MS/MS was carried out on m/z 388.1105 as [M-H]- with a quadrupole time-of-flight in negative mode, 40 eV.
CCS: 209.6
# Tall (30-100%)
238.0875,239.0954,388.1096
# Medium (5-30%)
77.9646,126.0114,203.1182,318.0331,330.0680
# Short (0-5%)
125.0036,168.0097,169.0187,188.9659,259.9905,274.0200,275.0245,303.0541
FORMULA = C16H24ClN3O4S
SMILES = CCC(C)(C)NC(=O)c1ccc(NS(=O)(=O)N2CC(OC)C2)cc1Cl
